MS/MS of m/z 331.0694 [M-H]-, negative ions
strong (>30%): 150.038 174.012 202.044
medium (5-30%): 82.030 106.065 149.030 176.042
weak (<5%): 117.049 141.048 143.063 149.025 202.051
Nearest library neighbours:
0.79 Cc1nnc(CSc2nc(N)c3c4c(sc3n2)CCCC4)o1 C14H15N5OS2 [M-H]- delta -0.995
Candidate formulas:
C15H16N4OS2 (+0.4 ppm), C10H8F4N8O (+2.9 ppm), C9H14Cl2N10 (-4.0 ppm), C11H22ClO7P (-7.5 ppm), C10H22FN2O3PS2 (-8.0 ppm); 89 CHNOPSFCl formulas within 10 ppm
Anyone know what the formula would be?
C15H16N4OS2
Q: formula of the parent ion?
C15H15N4OS2-
Annotate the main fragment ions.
202.044 C10H8N3S-, 176.042 C9H8N2S-, 174.012 C8H4N3S-
What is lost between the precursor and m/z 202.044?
C5H7NOS
Structure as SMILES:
C1CCCc2sc3nc(SCc4cc(C)on4)nc(N)c3c21
Instrument:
Bruker timsTOF Pro 2
Collision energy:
60 eV
Collision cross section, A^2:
180.5
